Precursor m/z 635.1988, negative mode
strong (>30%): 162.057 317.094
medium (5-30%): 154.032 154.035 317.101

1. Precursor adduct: [2M-H]-
2. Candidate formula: C16H18N2O3S
3. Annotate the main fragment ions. 162.057 C9H8NO2-, 154.032 C7H8NOS-
4. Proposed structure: O=C(NCCc1cccc(O)c1)c1cnc(C2CCCO2)s1
5. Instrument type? Bruker timsTOF Pro 2
6. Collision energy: 40 eV
7. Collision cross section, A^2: 237.0
